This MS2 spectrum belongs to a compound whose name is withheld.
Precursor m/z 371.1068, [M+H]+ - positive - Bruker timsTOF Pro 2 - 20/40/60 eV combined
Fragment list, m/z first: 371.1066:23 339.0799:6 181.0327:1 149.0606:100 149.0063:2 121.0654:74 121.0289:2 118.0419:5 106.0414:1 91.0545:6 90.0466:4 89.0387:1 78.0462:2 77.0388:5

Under [M+H]+, neutral M equals 371.1068 - 1.0073 = 370.0995 Da.
formula_candidates=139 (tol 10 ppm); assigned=C19H18N2O4S; error=+2.1 ppm; rdbe=12
Given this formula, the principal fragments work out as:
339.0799 C18H15N2O3S+, loss of methanol (CH4O)
149.0606 C9H9O2+, loss of C10H10N2O2S
121.0654 C8H9O+, loss of C11H10N2O3S
118.0419 C8H6O+, loss of C11H13N2O3S
91.0545 C7H7+, loss of C12H12N2O4S; benzyl/tropylium
90.0466 C7H6+, loss of C12H13N2O4S
77.0388 C6H5+, loss of C13H14N2O4S; phenyl
Which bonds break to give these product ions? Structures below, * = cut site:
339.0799 *C(=O)c1ccc(CSc2nnc(-c3ccccc3OCC)o2)cc1
149.0606 *Cc1ccc(C(=O)OC)cc1
121.0654 *c1ccccc1OCC
118.0419 *Cc1ccc(C(*)=O)cc1
Correct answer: CCOc1ccccc1-c1nnc(SCc2ccc(C(=O)OC)cc2)o1 with formula C19H18N2O4S
